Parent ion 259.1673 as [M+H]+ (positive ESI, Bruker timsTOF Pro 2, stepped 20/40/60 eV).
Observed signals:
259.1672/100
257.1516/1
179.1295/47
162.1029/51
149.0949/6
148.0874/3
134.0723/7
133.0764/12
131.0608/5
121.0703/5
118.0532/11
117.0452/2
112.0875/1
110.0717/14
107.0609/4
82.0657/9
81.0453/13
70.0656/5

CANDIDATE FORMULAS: C10H19FN6O (-1.6 ppm), C12H22F4O (-2.5 ppm), C13H18N6 (+2.8 ppm), C7H20F2N6O2 (-6.0 ppm), C12H22N2O4 (+8.0 ppm); 8 CHNOPSFCl formulas within 10 ppm
FORMULA: C13H18N6
FRAGMENTS: 179.1295 C9H15N4+, 162.1029 C9H12N3+, 110.0717 C5H8N3+
NAME: 2-{1-[(5-ethyl-1H-1,2,4-triazol-3-yl)methyl]pyrrolidin-2-yl}pyrimidine
SMILES: CCc1nc(CN2CCCC2c2ncccn2)n[nH]1
